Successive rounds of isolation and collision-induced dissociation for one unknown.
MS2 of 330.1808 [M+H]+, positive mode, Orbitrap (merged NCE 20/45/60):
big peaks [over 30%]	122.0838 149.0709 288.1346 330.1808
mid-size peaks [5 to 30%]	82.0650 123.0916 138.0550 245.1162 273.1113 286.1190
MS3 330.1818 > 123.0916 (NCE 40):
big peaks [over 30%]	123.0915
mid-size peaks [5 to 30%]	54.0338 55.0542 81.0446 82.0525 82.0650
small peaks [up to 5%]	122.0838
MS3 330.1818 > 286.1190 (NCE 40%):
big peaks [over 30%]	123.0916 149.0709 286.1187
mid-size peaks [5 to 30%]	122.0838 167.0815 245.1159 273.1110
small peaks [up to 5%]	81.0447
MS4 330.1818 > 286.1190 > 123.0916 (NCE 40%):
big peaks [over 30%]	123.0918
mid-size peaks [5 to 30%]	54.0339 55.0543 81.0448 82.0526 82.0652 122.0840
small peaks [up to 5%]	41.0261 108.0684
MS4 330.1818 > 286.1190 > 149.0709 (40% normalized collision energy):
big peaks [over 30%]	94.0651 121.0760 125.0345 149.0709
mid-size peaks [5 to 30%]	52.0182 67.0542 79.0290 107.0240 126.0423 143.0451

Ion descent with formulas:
C18H24N3O3+ -(C11H13NO3)-> C7H11N2+
C18H24N3O3+ -(C3H8)-> C15H16N3O3+ -(C8H5NO3)-> C7H11N2+
C18H24N3O3+ -(C3H8)-> C15H16N3O3+ -(C7H7NO2)-> C8H9N2O+
Formula	C18H23N3O3
Smiles	CC(C)Oc1cc(NC(=O)c2cnc3n2CCCC3)ccc1OC
